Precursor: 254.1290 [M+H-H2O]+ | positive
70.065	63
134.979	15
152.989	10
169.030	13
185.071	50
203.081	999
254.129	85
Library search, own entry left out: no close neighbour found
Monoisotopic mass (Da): 271.1321
Formula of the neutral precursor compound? C15H17N3O2
Can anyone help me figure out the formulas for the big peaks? 185.071 C11H9N2O+, 70.065 C4H8N+
Deduced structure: Cc1ccc(-c2cc(C(=O)NC3(CO)CC3)[nH]n2)cc1
Instrument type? Orbitrap ID-X
Collision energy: NCE 20%
